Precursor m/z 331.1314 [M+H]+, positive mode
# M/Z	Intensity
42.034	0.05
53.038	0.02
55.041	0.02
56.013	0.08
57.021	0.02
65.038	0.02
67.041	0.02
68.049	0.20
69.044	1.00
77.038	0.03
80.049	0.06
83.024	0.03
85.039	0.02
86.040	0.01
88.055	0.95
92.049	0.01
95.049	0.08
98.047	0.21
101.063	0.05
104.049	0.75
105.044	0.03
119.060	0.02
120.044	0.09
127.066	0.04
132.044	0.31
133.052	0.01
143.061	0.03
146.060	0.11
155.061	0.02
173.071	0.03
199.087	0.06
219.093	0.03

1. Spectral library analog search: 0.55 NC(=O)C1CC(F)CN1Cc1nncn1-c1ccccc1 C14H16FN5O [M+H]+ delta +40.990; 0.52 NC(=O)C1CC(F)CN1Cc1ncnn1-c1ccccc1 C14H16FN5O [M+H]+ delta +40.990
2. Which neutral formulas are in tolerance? C15H15FN6O2 (+0.2 ppm), C11H20F2N2O7 (+0.8 ppm), C16H23ClO5 (+2.2 ppm), C14H25ClF2O2S (+2.8 ppm); 33 CHNOPSFCl formulas within 5 ppm
3. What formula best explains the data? C15H15FN6O2
4. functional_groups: amide, benzene ring, pyrrolidine
5. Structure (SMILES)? Cc1noc(C2CC(F)CN2C(=O)Cn2nnc3ccccc32)n1
6. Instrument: Orbitrap ID-X
7. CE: NCE 60
